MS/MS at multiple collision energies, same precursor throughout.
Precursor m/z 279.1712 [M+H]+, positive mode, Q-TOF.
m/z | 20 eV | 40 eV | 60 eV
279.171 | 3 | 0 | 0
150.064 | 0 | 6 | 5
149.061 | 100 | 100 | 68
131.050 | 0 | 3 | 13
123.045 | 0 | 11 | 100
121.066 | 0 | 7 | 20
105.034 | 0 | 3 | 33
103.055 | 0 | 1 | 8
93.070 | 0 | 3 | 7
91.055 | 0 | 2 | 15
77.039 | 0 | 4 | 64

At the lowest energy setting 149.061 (C9H9O2+) is the base peak; at the highest, 123.045 (C7H7O2+) is.
Molecular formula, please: C15H22N2O3
Proposed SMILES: O1CCOc2cc(CNCC3CN(C)CCO3)ccc21
Can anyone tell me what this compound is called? [(2,3-dihydro-1,4-benzodioxin-6-yl)methyl][(4-methylmorpholin-2-yl)methyl]amine
